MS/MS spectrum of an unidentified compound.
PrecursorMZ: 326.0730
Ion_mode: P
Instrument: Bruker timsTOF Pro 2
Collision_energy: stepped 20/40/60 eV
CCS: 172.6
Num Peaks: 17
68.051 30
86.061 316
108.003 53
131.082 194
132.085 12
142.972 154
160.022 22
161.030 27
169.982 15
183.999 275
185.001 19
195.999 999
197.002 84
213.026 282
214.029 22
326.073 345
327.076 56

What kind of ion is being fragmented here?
[M+H]+
Neutral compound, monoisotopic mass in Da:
325.0652
Which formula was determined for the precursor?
C14H17ClN3O2S+
Interpreted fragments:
213.026 C9H10ClN2S+, 195.999 C9H7ClNS+, 183.999 C8H7ClNS+, 131.082 C5H11N2O2+, 86.061 C4H8NO+, 68.051 C4H6N+
m/z 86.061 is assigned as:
C4H8NO+
How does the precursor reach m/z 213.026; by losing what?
C5H7NO2
Empirical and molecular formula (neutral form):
C14H16ClN3O2S
Calculate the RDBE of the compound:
8
Functional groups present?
amide; alcohol; secondary amine; benzene ring; pyrrolidine; thiazole; aryl chloride
Please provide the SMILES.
C1(O)CNC(C(=O)NCCc2nc3cc(Cl)ccc3s2)C1
